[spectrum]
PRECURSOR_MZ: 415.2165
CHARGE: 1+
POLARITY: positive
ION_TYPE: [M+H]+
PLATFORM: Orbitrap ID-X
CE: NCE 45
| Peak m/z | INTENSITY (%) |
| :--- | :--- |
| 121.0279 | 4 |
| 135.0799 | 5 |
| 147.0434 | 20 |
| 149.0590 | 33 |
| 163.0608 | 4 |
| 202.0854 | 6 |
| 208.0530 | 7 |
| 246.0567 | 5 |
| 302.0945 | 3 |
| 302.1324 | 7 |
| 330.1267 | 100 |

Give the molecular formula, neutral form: C22H30N4O2S
In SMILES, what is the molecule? CCOc1ccc(C(=O)N2CCN(c3nc(CN4CCCCC4)cs3)CC2)cc1
What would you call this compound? 1-(4-ETHOXYBENZOYL)-4-{4-[(PIPERIDIN-1-YL)METHYL]-1,3-THIAZOL-2-YL}PIPERAZINE
